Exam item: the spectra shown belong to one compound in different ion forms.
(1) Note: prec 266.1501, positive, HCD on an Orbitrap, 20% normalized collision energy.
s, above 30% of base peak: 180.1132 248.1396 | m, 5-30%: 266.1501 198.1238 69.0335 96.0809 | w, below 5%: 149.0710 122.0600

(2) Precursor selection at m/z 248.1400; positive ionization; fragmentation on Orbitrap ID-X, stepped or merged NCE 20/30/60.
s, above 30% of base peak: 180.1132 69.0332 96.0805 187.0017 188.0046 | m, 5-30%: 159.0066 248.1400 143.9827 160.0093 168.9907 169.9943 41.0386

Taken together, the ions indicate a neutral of 265.1428 from 266.1501 as [M+H]+, 265.1433 from 248.1400 as [M+H-H2O]+.
Formula: C13H19N3O3
Fragments: from the [M+H-H2O]+ precursor, 180.1132 C9H14N3O+; 96.0805 C6H10N+; 69.0332 C4H5O+; 41.0386 C3H5+
Smiles: Cc1noc(CC2(O)CCCN(C(=O)C3CC3)C2)n1
